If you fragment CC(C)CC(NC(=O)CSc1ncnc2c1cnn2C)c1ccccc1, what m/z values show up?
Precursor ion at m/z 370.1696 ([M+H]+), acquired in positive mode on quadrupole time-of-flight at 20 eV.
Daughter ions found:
91.055 8 C7H7+
105.071 9 C8H9+
147.118 4 C11H15+
179.040 2 C7H7N4S+
207.034 100 C8H7N4OS+
224.061 7 C8H10N5OS+
370.171 5 C19H24N5OS+
Ion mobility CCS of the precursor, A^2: 195.9
